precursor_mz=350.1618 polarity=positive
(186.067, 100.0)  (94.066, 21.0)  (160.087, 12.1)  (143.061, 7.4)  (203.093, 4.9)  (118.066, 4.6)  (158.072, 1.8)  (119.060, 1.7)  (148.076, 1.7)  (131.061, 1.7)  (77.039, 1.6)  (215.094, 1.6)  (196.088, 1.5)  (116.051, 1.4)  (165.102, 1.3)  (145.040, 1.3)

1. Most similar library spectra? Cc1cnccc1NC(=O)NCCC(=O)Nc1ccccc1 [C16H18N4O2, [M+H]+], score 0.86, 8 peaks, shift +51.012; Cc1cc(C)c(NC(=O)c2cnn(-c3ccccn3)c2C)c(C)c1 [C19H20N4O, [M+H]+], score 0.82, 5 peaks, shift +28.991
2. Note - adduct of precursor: [M+H]+
3. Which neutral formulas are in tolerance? C19H19N5O2 (+1.9 ppm), C15H27NO6S (-4.0 ppm), C13H21F2N5O4 (-4.7 ppm); 55 CHNOPSFCl formulas within 10 ppm
4. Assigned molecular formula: C19H19N5O2
5. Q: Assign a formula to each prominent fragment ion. 186.067 C10H8N3O+, 160.087 C9H10N3+, 94.066 C6H8N+
6. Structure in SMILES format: c1cc(NC(=O)NCCC(=O)Nc2ccccc2)nn1-c1ccccc1
7. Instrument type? Bruker timsTOF Pro 2
8. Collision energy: 40 eV
9. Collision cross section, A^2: 191.1
